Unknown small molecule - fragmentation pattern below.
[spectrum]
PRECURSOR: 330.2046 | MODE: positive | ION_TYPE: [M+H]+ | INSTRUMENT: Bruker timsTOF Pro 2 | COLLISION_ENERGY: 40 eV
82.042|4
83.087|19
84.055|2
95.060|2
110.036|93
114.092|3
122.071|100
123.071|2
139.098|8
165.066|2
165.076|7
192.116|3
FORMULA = C16H23N7O
RDBE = 9
GROUPS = aniline nitrogen; urea; pyrazole; pyrimidine
SMILES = O=C(NCCNc1ncccn1)Nc1ccnn1C1CCCCC1
